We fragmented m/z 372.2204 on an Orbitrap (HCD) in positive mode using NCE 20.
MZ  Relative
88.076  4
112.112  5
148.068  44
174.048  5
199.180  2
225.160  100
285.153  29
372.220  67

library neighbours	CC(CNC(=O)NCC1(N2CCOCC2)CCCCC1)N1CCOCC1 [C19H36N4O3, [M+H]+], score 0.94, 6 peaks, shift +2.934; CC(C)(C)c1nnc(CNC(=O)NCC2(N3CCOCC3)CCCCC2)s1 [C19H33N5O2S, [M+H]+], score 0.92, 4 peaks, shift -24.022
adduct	[M+H]+
formula	C17H27F2N5O2
neutral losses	C4H9NO (morpholine) to 285.153
smiles	O=C(NCc1nccn1C(F)F)NCC1(N2CCOCC2)CCCCC1
